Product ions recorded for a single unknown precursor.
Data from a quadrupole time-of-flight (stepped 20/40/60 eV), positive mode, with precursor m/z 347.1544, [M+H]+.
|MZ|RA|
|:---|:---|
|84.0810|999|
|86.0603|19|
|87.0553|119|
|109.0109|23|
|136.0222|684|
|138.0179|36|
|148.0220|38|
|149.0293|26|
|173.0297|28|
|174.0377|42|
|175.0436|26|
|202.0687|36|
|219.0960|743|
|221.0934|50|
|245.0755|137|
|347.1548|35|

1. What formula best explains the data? C17H22N4O2S
2. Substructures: amide; urea; benzene ring; piperidine; thiazole
3. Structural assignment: CC(=O)NCCNC(=O)N1CCCCC1c1nc2ccccc2s1
4. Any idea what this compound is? N-(2-{[2-(1,3-benzothiazol-2-yl)piperidine-1-carbonyl]amino}ethyl)acetamide
